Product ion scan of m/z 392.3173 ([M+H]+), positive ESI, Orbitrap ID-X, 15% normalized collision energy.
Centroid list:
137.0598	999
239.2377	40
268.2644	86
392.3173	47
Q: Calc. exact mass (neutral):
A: 391.3086
Q: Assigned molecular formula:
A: C24H41NO3
Q: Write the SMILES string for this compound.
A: CCCCCCCCCCCCCCCC(=O)NCc1ccc(O)c(OC)c1
Q: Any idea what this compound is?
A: Palvanil
